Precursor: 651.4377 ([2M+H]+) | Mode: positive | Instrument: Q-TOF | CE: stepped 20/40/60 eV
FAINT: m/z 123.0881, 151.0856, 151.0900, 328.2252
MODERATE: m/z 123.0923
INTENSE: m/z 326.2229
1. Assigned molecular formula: C20H27N3O
2. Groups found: amide, benzene ring, pyrazole
3. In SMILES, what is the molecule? Cc1nn(C)c(C)c1CC(=O)NCC1(c2ccccc2)CCCC1
